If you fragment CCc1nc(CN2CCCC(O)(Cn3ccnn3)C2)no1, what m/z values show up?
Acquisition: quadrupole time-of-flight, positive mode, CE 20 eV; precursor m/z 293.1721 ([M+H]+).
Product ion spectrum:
293.1727 | 23 [C13H21N6O2+]; 224.1400 | 7 [C11H18N3O2+]; 206.1297 | 15 [C11H16N3O+]; 195.1247 | 100 [C9H15N4O+]; 167.1185 | 5 [C9H15N2O+]; 126.0919 | 8 [C7H12NO+]; 96.0812 | 4 [C6H10N+]
Ion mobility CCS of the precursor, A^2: 164.4
